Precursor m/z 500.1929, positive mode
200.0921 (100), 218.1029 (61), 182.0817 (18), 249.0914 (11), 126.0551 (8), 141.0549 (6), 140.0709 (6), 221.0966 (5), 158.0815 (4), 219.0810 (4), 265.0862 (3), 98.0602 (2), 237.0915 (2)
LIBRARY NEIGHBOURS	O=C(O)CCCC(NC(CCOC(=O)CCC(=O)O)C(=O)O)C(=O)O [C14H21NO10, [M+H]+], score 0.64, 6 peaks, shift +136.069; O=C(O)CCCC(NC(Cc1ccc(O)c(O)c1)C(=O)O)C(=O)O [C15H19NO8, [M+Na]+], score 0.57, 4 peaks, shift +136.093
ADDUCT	[M+H]+
NEUTRAL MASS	499.1842
CANDIDATE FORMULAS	C26H29NO9 (+2.8 ppm), C13H31F2N7O9S (-3.2 ppm), C22H33F4NO3S2 (+3.7 ppm), C20H30N5O8P (+4.9 ppm); 155 CHNOPSFCl formulas within 5 ppm
FORMULA	C26H29NO9
CLASS	Organic oxygen compounds > Organooxygen compounds > Carbohydrates and carbohydrate conjugates
SMILES	COCC1OC(OC2OC(=O)C(C(O)c3ccccc3)=C2c2ccccc2)C(NC(C)=O)C(O)C1O
INSTRUMENT	Orbitrap ID-X
COLLISION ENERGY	NCE 20
